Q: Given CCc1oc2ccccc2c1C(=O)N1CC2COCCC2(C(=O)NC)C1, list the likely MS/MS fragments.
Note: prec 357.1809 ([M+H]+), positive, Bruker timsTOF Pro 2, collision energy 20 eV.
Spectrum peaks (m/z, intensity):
{173.0602=100  357.1810=39  211.1079=7  183.1134=7  167.1184=5  126.0919=4  185.1293=2}
